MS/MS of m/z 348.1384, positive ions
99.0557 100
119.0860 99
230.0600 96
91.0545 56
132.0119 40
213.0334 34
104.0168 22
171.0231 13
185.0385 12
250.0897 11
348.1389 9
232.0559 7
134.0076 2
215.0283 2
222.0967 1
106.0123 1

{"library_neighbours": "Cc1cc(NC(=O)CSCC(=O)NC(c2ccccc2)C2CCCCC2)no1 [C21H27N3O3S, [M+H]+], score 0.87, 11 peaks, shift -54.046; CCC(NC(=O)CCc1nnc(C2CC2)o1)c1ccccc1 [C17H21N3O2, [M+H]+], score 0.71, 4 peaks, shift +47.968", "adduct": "[M+H]+", "neutral_mass": "347.1304", "formula": "C17H21N3O3S", "smiles": "CCC(NC(=O)CSCC(=O)Nc1cc(C)on1)c1ccccc1", "instrument": "Bruker timsTOF Pro 2", "collision_energy": "20 eV", "ccs": "178.3"}
